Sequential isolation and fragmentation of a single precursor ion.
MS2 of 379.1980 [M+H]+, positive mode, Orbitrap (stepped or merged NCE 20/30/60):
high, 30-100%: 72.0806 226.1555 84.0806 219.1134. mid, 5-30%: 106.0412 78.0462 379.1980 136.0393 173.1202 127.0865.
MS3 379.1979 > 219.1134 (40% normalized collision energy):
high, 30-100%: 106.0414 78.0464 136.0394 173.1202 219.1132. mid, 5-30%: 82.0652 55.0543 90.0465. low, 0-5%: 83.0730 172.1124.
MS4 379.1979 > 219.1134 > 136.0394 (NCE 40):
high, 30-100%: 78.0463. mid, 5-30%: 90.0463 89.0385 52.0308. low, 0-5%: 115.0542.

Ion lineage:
C18H27N4O5+ -(C6H12N2O3)-> C12H15N2O2+ -(C5H9N)-> C7H6NO2+
{"formula": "C18H26N4O5", "class": "Carboxylic acids and derivatives / Amino acids, peptides, and analogues", "smiles": "c1cc([N+](=O)[O-])ccc1COC(=O)NCCCCC(N)C(=O)N1CCCC1"}
